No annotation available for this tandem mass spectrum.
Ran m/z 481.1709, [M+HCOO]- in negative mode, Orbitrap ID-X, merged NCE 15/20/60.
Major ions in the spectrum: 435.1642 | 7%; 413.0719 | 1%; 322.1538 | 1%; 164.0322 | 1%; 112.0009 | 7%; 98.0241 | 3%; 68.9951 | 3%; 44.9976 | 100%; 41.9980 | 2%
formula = C21H23F3N4O3
smiles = Cc1ccc(N2CC(C(=O)N3CCC(c4nnc(C(F)(F)F)o4)CC3)CC2=O)cc1C
